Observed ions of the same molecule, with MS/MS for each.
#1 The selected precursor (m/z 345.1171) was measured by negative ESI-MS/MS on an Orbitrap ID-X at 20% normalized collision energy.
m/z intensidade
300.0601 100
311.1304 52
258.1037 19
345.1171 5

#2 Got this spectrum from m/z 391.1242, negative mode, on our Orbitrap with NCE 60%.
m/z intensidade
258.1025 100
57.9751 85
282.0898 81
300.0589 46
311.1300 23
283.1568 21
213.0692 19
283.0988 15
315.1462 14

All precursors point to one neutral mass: 346.1244 from 345.1171 as [M-H]-, 346.1260 from 391.1242 as [M+HCOO]-.
1. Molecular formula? C20H18N4S
2. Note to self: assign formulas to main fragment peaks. from the [M-H]- precursor, 300.0601 C18H10N3S-; 258.1037 C17H12N3-
3. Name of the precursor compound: N-[4-(9H-beta-carbolin-1-yl)phenyl]-N'-ethylthiourea
4. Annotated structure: CCNC(=S)Nc1ccc(-c2nccc3c2[nH]c2ccccc23)cc1
